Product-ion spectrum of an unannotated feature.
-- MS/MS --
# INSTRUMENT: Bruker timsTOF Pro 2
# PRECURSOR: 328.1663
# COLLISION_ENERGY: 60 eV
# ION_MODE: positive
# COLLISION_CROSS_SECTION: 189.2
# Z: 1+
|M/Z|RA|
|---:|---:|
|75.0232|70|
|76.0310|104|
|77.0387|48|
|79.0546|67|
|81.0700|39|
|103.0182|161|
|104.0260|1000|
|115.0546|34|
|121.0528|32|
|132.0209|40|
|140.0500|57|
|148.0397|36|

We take [M+H]+, so the intact neutral weighs 328.1663 - 1.0073 = 327.1590 Da.
Even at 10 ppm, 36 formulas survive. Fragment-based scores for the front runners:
C15H22FN3O4 -1.3 ppm, 97%
C18H21N3O3 +2.2 ppm, 100%
C16H26NO4P -2.8 ppm, 97%
We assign C18H21N3O3, which fits the MS/MS peaks best (+2.2 ppm; RDBE = 10).
Can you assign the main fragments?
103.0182 C7H3O+, loss of C11H19N3O2
79.0546 C6H7+, loss of C12H15N3O3
77.0387 C6H5+, loss of C12H17N3O3; phenyl
76.0310 C6H4+, loss of C12H18N3O3
75.0232 C6H3+, loss of C12H19N3O3
For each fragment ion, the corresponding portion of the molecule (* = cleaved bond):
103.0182 *C(=O)c1ccc(*)cc1
77.0387 *c1ccc(*)cc1
76.0310 *c1ccc(*)cc1
75.0232 *c1ccc(*)cc1
Structure: O=C(NCC1(CCO)CC1)c1ccc(-c2nc(C3CC3)no2)cc1 (C18H21N3O3).
